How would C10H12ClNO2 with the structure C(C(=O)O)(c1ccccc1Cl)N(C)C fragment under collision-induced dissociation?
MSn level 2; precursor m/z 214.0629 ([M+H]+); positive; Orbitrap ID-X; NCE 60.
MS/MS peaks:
minor (≤ 5 %) at m/z 44.049, 134.036, 132.081, 51.023.
intermediate (5–30 %) at m/z 46.065, 77.038, 141.010, 125.015, 168.058, 53.038.
dominant (> 30 %) at m/z 95.049, 113.015.
